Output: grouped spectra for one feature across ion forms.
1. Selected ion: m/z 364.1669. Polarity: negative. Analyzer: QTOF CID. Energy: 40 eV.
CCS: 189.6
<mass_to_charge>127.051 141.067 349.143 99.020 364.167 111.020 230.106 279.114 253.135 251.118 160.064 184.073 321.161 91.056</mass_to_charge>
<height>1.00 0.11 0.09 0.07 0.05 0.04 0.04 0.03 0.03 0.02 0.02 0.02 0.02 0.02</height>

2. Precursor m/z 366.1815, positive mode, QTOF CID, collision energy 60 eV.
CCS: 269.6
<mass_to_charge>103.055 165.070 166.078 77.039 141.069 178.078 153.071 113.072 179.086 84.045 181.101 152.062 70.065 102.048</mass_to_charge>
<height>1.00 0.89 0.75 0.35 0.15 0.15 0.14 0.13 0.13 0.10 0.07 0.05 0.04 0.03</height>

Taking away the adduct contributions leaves 365.1742 from 364.1669 as [M-H]-; 365.1742 from 366.1815 as [M+H]+.
FORMULA	C21H23N3O3
FRAGMENTS	from the [M+H]+ precursor, 179.086 C14H11+, 178.078 C14H10+, 113.072 C5H9N2O+, 103.055 C8H7+, 77.039 C6H5+
SMILES	CC1(C)NC(=O)N(CC(=O)NC(Cc2ccccc2)c2ccccc2)C1=O
